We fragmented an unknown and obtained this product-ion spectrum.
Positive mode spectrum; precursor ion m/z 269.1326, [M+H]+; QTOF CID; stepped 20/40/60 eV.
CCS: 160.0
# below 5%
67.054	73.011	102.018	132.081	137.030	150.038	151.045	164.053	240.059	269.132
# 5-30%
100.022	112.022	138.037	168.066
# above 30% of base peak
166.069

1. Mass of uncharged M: 268.1245
2. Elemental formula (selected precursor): C13H21N2O2S+
3. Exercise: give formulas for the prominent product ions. 166.069 C9H12NS+, 164.053 C9H10NS+, 138.037 C7H8NS+, 112.022 C5H6NS+, 100.022 C4H6NS+
4. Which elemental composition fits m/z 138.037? C7H8NS+
5. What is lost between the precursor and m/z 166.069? C4H9NO2
6. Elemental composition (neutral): C13H20N2O2S
7. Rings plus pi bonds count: 5
8. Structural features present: amide, thiazole
9. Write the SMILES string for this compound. C1CCC(NC(=O)COCC)(c2nc(C)cs2)C1
